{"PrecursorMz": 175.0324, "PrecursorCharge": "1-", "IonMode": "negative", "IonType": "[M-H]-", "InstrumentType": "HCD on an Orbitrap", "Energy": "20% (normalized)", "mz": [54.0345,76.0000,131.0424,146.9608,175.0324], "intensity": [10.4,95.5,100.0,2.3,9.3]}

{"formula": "C6H6F2N2O2", "precursor_ion": "C6H5F2N2O2-", "rdbe": "4", "name": "3-(DIFLUOROMETHYL)-1-METHYL-1H-PYRAZOLE-5-CARBOXYLIC ACID", "smiles": "Cn1nc(C(F)F)cc1C(=O)O"}
